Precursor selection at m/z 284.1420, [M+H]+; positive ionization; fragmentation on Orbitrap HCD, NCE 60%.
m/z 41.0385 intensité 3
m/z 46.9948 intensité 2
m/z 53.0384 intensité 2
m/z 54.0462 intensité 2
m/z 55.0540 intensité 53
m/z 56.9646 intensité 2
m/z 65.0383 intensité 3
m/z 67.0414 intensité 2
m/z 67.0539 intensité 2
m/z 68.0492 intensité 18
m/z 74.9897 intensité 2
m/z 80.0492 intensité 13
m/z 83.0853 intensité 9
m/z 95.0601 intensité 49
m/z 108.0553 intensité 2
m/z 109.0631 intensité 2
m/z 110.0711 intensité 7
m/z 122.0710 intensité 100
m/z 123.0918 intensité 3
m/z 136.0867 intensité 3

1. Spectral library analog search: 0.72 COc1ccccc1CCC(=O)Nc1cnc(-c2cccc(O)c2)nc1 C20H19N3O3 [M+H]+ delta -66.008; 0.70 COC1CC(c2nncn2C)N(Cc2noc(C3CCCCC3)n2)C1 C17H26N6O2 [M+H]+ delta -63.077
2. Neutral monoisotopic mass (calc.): 283.1354
3. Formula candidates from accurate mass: C11H23FNO4P (-0.5 ppm), C13H21N3O2S (-2.6 ppm), C15H22ClNO2 (+2.9 ppm), C13H18F5N (-4.3 ppm); 10 CHNOPSFCl formulas within 5 ppm
4. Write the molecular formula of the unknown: C13H21N3O2S
5. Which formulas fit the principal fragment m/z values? 122.0710 C6H8N3+, 83.0853 C6H11+, 55.0540 C4H7+
6. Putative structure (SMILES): C(Cn1cc(C2CC2)nn1)S(=O)(=O)C1CCCCC1
